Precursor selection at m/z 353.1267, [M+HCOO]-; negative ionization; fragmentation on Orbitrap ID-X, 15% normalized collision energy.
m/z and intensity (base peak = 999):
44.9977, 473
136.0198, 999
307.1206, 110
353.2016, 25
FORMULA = C14H17FN4O3
SMILES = Fc1ccc2onc(CNC(=O)N3CCOC(CN)C3)c2c1
